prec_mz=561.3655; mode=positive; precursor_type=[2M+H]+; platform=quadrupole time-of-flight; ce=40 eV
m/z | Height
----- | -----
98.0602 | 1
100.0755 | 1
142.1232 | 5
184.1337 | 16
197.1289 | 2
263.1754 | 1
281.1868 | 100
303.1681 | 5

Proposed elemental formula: C15H24N2O3. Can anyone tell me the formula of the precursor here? C30H49N4O6+. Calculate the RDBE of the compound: 5. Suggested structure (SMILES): C1C(C)OC2(CCC2)CN1C(=O)CC1CCCC(=O)N1.
